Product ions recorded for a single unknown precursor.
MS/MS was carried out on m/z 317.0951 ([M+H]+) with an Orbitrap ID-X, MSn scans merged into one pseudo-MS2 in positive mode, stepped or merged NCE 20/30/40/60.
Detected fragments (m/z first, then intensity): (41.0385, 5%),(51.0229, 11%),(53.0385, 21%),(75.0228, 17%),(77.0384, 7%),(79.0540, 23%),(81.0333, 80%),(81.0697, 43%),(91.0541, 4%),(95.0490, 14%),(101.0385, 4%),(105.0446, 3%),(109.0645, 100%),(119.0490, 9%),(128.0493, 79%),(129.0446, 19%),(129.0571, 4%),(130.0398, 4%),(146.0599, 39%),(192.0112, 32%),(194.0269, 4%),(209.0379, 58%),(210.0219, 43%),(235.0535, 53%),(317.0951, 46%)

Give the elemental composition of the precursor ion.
C16H17N2O3S+
Formula:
C16H16N2O3S
Groups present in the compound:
sulfonamide; benzene ring; pyridine; furan
Proposed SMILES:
CC(Cc1ccoc1)NS(=O)(=O)c1cccc2cccnc12
